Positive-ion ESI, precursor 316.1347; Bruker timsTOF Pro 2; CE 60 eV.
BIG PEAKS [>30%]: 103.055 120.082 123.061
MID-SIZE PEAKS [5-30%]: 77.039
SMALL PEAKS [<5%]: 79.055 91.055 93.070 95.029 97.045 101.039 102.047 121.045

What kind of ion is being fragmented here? [M+H]+. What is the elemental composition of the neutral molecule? C18H18FNO3. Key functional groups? carboxylic acid, amide, benzene ring, aryl fluoride. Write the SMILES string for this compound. CC(C(=O)NC(Cc1ccccc1)C(=O)O)c1ccccc1F.
